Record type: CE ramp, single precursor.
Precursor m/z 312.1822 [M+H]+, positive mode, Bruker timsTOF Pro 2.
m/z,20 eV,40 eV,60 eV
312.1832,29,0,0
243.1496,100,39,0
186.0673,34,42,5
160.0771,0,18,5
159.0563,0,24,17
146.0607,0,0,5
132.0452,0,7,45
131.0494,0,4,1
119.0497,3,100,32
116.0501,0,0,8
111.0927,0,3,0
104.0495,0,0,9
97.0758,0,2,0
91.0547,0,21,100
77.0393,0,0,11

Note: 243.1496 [C15H19N2O+] is the top peak at low CE, replaced by 91.0547 [C7H7+] once the energy is high.
{"fragments": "243.1496 C15H19N2O+, 186.0673 C10H8N3O+, 160.0771 C10H10NO+, 132.0452 C8H6NO+, 119.0497 C8H7O+, 91.0547 C7H7+, 77.0393 C6H5+", "formula": "C17H21N5O", "name": "1-cyclopropyl-4-{2-[(1H-1,2,4-triazol-1-yl)methyl]benzoyl}piperazine", "smiles": "O=C(c1ccccc1Cn1cncn1)N1CCN(C2CC2)CC1"}
